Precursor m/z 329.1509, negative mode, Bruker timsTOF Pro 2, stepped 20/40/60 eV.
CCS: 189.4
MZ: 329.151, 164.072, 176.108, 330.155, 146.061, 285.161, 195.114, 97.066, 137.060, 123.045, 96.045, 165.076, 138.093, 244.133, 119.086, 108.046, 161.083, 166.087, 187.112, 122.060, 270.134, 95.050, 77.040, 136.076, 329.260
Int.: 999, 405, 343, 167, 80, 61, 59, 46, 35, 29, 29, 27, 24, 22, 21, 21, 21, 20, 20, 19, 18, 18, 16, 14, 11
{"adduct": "[M-H]-", "formula": "C18H22N2O4", "neutral_losses": "CO2 (carbon dioxide) to 285.161", "smiles": "c1cc(CN(C)C(=O)C(C)Cc2c(C)noc2C)ccc1C(=O)O"}
